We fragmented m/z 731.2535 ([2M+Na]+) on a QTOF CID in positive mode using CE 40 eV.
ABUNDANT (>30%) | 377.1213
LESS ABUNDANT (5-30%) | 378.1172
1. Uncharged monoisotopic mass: 354.1328
2. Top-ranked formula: C18H18N4O4
